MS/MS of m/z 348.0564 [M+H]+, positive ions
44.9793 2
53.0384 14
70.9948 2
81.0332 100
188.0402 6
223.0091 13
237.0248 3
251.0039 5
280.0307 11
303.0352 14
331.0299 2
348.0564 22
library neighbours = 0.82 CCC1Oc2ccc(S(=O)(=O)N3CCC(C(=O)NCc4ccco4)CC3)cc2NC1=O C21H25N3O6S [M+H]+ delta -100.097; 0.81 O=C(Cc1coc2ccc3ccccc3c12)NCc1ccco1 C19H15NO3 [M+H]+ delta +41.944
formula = C16H14ClN3O2S
smiles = c1cc(Cl)cc(Nc2nc(CC(=O)NCc3ccco3)cs2)c1
instrument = Orbitrap ID-X, MSn scans merged into one pseudo-MS2
collision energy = stepped or merged NCE 20/30/40/60
